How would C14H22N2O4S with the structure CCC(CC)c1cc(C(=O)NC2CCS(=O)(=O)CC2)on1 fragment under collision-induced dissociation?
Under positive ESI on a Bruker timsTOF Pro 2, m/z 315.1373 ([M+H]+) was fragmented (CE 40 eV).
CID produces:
- mz 67.055 intens 522
- mz 68.013 intens 409
- mz 69.070 intens 146
- mz 71.085 intens 44
- mz 96.046 intens 67
- mz 113.035 intens 999
- mz 133.032 intens 850
- mz 138.092 intens 217
- mz 140.108 intens 145
- mz 165.101 intens 51
- mz 166.087 intens 132
- mz 183.114 intens 98
